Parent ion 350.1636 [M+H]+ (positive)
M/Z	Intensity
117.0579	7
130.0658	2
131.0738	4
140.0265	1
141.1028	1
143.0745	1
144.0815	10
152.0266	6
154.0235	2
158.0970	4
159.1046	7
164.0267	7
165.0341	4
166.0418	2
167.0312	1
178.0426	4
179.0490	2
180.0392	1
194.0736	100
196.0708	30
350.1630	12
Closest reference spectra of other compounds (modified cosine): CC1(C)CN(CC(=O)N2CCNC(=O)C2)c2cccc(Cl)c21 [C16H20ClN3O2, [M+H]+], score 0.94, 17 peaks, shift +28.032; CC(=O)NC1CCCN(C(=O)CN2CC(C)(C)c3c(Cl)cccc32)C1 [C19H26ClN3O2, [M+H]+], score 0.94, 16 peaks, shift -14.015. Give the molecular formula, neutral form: C18H24ClN3O2. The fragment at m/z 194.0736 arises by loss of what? C7H12N2O2. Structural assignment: CC1(C)CN(CC(=O)NC2CCCCNC2=O)c2cccc(Cl)c21. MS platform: Bruker timsTOF Pro 2. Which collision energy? 20/40/60 eV combined. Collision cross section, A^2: 187.7.
